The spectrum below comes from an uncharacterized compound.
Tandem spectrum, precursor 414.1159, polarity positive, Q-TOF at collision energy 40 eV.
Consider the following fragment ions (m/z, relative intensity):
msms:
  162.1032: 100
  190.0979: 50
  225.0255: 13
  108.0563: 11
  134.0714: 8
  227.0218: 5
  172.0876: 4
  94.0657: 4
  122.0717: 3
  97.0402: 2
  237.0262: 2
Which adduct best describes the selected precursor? [M+H]+. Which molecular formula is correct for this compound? C20H20ClN5OS. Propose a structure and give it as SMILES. c1cnc(N2CCCC(C(=O)Nc3ncc(Cc4cccc(Cl)c4)s3)C2)cn1. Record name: N-{5-[(3-chlorophenyl)methyl]-1,3-thiazol-2-yl}-1-(pyrazin-2-yl)piperidine-3-carboxamide.
